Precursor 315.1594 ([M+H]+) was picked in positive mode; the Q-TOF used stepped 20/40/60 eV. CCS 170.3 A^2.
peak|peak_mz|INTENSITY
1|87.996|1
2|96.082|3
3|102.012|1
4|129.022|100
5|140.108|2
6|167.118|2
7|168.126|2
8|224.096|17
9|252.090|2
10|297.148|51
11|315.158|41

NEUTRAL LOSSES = H2O (water) to 297.148
FORMULA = C14H23ClN4O2
RDBE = 5
SMILES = CN(C)C(=O)CC1(O)CCCN(Cc2c(Cl)cnn2C)C1
NAME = 2-{1-[(4-chloro-1-methyl-1H-pyrazol-5-yl)methyl]-3-hydroxypiperidin-3-yl}-N,N-dimethylacetamide
